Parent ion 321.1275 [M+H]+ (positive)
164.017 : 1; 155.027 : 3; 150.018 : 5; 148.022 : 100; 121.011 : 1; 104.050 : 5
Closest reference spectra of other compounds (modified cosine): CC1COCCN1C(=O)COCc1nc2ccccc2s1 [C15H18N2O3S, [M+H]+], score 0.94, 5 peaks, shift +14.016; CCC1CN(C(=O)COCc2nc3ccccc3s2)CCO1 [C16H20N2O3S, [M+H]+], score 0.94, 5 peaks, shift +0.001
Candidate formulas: C16H20N2O3S (+2.4 ppm), C8H16F4N6O3 (-5.6 ppm), C13H24N2O3S2 (-8.2 ppm), C13H21F5OS (-9.7 ppm), C12H24Cl2F2N2O (-9.8 ppm); 56 CHNOPSFCl formulas within 10 ppm
Anyone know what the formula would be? C16H20N2O3S
Looking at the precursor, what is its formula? C16H21N2O3S+
Key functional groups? amide; benzene ring; morpholine; thiazole
Molecular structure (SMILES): CC1CN(C(=O)COCc2nc3ccccc3s2)CC(C)O1
MS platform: Bruker timsTOF Pro 2
Which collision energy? 40 eV
CCS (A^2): 175.8
